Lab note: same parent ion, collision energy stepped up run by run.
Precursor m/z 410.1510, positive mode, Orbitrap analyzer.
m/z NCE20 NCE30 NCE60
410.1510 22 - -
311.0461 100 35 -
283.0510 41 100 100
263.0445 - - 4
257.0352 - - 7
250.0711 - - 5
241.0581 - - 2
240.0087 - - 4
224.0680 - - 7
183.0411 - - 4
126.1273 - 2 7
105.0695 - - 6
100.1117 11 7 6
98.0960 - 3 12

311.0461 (C14H10F3N2OS+) dominates at low energy and 283.0510 (C13H10F3N2S+) at high energy.
Adduct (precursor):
[M+H]+
Note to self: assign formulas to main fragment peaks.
311.0461 C14H10F3N2OS+, 283.0510 C13H10F3N2S+, 100.1117 C6H14N+, 98.0960 C6H12N+
Formula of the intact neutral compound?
C20H22F3N3OS
Which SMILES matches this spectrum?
CC1CCCN(C(=O)C(C)Sc2nc(-c3ccccc3)cc(C(F)(F)F)n2)C1
